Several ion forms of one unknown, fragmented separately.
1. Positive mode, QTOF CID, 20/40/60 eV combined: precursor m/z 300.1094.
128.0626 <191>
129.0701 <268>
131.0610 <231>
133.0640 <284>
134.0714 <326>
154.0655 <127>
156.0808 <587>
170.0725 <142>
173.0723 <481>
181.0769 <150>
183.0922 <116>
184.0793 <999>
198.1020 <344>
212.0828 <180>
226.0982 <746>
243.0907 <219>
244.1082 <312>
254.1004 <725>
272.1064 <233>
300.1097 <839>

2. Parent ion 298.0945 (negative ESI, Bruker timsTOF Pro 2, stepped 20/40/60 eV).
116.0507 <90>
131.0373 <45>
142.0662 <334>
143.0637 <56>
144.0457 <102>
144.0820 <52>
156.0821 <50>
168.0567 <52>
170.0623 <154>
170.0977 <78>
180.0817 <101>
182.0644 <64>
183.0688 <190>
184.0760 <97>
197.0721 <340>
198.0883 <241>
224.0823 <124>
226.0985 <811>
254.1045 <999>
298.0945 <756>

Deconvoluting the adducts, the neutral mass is 299.1021 from 300.1094 as [M+H]+; 299.1018 from 298.0945 as [M-H]-.
Q: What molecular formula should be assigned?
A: C14H13N5O3
Q: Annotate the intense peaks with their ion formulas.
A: from the [M-H]- precursor, 254.1045 C13H12N5O-; 183.0688 C10H7N4-; 170.0623 C11H8NO-; 144.0457 C9H6NO-; 142.0662 C10H8N-
Q: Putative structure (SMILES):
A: O=C(O)CCC12CCC(=O)N1c1ccccc1-c1nnnn12
